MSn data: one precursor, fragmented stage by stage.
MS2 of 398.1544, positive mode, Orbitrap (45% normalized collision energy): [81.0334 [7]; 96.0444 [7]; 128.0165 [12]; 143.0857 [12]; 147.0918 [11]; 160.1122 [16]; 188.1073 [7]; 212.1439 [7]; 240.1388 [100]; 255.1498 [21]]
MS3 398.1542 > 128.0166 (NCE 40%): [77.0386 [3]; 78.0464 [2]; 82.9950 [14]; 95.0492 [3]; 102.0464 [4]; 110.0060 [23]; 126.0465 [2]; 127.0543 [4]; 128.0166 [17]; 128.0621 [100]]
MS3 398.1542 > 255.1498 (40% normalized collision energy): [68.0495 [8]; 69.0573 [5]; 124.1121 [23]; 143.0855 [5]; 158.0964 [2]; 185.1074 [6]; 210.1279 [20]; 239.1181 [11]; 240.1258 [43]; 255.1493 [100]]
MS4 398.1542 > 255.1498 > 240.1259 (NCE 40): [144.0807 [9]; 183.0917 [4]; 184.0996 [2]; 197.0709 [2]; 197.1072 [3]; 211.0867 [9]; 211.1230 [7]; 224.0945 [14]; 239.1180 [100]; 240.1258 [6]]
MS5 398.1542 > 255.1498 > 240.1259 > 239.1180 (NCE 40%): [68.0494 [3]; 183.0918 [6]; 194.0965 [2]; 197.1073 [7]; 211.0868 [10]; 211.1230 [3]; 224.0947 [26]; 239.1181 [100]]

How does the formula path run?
C21H24N3O3S+ -(C5H5NO2S)-> C16H19N2O+ -(CH3)-> C15H16N2O+ -(H)-> C15H15N2O+
Which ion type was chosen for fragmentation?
[M+H]+
What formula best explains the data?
C21H23N3O3S
Canonical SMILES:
CC(C)c1oc(C2CCCN2S(=O)(=O)c2ccccn2)nc1-c1ccccc1
